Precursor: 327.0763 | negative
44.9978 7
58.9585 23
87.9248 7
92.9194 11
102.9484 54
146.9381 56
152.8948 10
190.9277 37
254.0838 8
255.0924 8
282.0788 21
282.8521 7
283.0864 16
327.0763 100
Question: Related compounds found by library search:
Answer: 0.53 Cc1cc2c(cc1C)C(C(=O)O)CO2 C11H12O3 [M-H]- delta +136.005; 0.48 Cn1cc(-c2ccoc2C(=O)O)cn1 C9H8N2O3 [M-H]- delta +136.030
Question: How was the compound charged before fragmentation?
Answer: [M-H]-
Question: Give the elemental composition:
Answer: C20H12N2O3
Question: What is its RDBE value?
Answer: 16
Question: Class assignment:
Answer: Indoles and derivatives / Carbazoles
Question: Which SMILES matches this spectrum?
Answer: O=C1NC(=O)c2c1c(-c1ccccc1)cc1[nH]c3ccc(O)cc3c21
Question: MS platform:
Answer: Orbitrap ID-X
Question: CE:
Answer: merged NCE 20/60
